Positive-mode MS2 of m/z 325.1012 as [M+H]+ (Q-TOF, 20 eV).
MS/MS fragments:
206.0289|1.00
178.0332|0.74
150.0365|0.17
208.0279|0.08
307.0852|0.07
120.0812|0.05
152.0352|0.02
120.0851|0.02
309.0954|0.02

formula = C15H17FN2O3S
groups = amide, lactam, alcohol, thioether, benzene ring, pyrrolidine
smiles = O=C1CSc2ccccc2N1CC(=O)N1CC(F)CC1CO
